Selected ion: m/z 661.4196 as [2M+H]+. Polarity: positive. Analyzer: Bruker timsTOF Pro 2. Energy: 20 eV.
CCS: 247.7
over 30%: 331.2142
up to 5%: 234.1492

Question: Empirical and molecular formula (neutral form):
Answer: C18H26N4O2
Question: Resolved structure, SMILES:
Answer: N1(Cc2nnc(C)n2C)CC(COc2ccccc2)OC(C)(C)C1
